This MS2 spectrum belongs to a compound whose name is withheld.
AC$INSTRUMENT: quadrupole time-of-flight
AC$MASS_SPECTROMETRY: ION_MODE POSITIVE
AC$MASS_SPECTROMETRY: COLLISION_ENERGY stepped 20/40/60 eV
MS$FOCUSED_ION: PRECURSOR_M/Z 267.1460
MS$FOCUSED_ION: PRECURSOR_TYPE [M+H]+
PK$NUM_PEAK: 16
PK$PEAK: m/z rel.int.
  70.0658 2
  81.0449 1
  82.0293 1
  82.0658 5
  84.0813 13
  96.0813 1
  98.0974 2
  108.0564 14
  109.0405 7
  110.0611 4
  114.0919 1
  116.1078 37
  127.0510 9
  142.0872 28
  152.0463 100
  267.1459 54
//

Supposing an [M+H]+ ion, M works out to 267.1460 - 1.0073 = 266.1387 Da.
Candidates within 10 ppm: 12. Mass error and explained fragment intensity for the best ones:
C10H23N2O4P -3.1 ppm, 90%
C12H18N4O3 +3.1 ppm, 100%
C7H19ClN8O +6.3 ppm, 88%
C12H18N4O3 explains the most fragment signal, so it is taken as the formula (+3.1 ppm, 6 rings plus double bonds).
Fragment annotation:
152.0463 C6H6N3O2+, loss of C6H13NO
142.0872 C7H12NO2+, loss of C5H7N3O
127.0510 C5H7N2O2+, loss of C7H12N2O
116.1078 C6H14NO+, loss of C6H5N3O2
110.0611 C6H8NO+, loss of C6H11N3O2
109.0405 C5H5N2O+, loss of C7H14N2O2
108.0564 C5H6N3+, loss of C7H13NO3
84.0813 C5H10N+, loss of C7H9N3O3; tetrahydropyridinium (piperidine type)
82.0658 C5H8N+, loss of C7H11N3O3
Here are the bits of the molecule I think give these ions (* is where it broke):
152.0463 *C(=O)Nc1ccnc(OC)n1
142.0872 *C(=O)N1CCCC(OC)C1
116.1078 *N1CCCC(OC)C1
110.0611 *C(=O)N1CCCC(*)C1
Conclusion: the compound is c1(OC)nccc(NC(=O)N2CCCC(OC)C2)n1, formula C12H18N4O3.
